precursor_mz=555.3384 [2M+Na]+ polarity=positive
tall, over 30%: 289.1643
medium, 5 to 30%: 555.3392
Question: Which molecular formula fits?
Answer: C13H22N4O2
Question: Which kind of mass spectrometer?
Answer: Bruker timsTOF Pro 2
Question: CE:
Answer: 20/40/60 eV combined
Question: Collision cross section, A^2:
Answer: 219.1
